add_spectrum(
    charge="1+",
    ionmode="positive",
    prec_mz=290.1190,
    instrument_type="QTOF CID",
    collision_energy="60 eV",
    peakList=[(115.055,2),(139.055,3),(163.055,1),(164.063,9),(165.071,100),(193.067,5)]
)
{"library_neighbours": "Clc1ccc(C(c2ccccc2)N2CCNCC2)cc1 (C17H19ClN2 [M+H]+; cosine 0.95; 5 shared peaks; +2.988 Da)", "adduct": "[M+H-NH3]+", "formula": "C19H18N2O2", "smiles": "NC(=O)C1CCCN1C(=O)c1ccc2c(c1)Cc1ccccc1-2"}
